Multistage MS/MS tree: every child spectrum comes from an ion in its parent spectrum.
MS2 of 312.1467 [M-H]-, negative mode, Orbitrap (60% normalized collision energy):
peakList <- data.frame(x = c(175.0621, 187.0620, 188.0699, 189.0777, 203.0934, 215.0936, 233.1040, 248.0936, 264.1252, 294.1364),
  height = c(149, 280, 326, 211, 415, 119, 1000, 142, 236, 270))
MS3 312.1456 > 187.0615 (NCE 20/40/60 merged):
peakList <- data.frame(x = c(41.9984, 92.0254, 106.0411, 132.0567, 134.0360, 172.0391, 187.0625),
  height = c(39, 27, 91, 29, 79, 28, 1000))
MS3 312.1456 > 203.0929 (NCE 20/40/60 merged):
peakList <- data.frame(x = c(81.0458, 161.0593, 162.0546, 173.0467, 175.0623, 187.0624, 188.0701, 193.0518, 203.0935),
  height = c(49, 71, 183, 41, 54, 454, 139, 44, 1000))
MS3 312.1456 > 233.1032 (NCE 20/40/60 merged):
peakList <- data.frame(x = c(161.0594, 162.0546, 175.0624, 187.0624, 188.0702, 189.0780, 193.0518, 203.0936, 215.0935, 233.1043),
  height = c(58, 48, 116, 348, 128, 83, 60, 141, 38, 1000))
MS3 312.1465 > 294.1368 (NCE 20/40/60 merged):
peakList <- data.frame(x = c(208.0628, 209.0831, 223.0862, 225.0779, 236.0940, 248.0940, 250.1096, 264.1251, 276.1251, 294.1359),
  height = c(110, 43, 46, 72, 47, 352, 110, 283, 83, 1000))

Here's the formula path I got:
C16H18N5O2- -(C7H11NO)-> C9H7N4O-
C16H18N5O2- -(C6H7NO)-> C10H11N4O-
C16H18N5O2- -(C5H5N)-> C11H13N4O2-
C16H18N5O2- -(H2O)-> C16H16N5O-
{"formula": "C16H19N5O2", "smiles": "Cc1nc(N2CCOCC2)nc(C)c1NC(=O)c1ccncc1"}
